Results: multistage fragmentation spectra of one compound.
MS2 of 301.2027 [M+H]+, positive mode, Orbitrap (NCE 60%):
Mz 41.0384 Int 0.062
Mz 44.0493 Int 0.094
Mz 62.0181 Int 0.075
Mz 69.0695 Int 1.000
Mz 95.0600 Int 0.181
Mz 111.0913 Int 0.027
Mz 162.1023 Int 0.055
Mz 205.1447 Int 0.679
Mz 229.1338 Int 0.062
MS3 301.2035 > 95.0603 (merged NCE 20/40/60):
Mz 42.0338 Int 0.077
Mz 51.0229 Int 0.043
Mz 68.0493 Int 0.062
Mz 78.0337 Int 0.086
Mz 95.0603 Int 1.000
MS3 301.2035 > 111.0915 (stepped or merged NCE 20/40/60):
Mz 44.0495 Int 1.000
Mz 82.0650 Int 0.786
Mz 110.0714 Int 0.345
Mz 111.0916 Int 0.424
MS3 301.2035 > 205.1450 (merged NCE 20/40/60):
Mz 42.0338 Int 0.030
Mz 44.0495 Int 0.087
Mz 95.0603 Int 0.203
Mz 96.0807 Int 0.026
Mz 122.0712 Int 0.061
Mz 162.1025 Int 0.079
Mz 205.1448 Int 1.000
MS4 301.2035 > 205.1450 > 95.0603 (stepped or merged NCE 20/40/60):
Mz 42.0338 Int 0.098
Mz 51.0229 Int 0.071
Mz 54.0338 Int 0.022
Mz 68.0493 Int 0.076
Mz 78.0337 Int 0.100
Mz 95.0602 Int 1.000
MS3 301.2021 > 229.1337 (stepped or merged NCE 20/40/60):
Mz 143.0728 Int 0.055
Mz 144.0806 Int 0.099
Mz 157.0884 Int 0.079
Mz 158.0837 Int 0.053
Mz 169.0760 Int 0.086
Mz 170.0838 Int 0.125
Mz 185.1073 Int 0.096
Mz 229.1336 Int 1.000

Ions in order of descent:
C17H25N4O+ -(C12H18N2O)-> C5H7N2+
C17H25N4O+ -(C11H14N2O)-> C6H11N2+
C17H25N4O+ -(C6H8O)-> C11H17N4+ -(C6H10N2)-> C5H7N2+
FORMULA	C17H24N4O
SMILES	Cc1cc(N2CC3CN(C(=O)C4CCCC4)CC3C2)ncn1
